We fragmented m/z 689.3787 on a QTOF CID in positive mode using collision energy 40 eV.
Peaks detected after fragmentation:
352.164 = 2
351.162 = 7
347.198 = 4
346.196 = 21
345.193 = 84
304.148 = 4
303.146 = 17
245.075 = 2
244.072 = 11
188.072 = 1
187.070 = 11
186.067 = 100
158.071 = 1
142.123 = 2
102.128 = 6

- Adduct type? [2M+H]+
- What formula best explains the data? C18H24N4O3
- Canonical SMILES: Cc1nc(-c2cccc(C(=O)OCC(=O)N(C(C)C)C(C)C)c2)n[nH]1
